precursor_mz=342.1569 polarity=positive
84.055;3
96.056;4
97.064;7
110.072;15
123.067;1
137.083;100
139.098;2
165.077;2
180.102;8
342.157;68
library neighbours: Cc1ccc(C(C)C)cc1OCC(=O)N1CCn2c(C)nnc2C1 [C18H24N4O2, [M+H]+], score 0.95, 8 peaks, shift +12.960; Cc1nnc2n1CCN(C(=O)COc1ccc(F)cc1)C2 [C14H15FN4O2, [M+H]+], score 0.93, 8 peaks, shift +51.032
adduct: [M+H]+
formula: C17H19N5O3
fragments: 180.102 C10H14NO2+; 137.083 C6H9N4+; 110.072 C5H8N3+
name: 3-ethoxy-4-(2-{3-methyl-5H,6H,7H,8H-[1,2,4]triazolo[4,3-a]pyrazin-7-yl}-2-oxoethoxy)benzonitrile
smiles: CCOc1cc(C#N)ccc1OCC(=O)N1CCn2c(C)nnc2C1
instrument: Bruker timsTOF Pro 2
collision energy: 20/40/60 eV combined
ccs: 175.3
